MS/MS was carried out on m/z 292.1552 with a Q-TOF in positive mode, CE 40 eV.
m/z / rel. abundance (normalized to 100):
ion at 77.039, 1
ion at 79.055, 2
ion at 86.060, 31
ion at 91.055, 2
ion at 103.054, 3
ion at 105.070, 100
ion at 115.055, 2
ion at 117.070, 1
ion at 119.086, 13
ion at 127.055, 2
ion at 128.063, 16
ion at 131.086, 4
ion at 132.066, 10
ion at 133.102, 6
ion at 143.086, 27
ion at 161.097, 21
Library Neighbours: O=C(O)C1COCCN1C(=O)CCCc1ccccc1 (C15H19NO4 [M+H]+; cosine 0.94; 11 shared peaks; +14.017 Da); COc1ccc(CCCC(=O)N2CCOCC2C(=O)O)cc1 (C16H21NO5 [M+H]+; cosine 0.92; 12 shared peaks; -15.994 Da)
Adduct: [M+H]+
Candidate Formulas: C9H18F5N5 (-1.1 ppm), C16H21NO4 (+3.0 ppm), C10H22N5O3P (+6.5 ppm), C11H21F4NO3 (+7.4 ppm), C7H20F3N7S (+9.0 ppm); 18 CHNOPSFCl formulas within 10 ppm
Formula: C16H21NO4
Smiles: Cc1ccc(CCCC(=O)N2CCOC(C(=O)O)C2)cc1
